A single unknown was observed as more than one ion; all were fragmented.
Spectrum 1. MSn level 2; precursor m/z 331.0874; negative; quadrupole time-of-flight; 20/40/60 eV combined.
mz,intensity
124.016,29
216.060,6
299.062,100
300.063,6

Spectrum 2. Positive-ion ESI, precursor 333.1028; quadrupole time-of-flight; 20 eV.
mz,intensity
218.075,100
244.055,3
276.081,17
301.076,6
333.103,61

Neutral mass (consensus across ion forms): 332.0947 from 331.0874 as [M-H]-; 332.0955 from 333.1028 as [M+H]+
- Which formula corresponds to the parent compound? C15H16N4O3S
- Label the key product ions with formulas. from the [M-H]- precursor, 299.062 C14H11N4O2S-, 216.060 C11H10N3S-
- Enter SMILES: COC(=O)NCC(=O)Nc1nnc(C2(c3ccccc3)CC2)s1
- Best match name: methyl N-({[5-(1-phenylcyclopropyl)-1,3,4-thiadiazol-2-yl]carbamoyl}methyl)carbamate
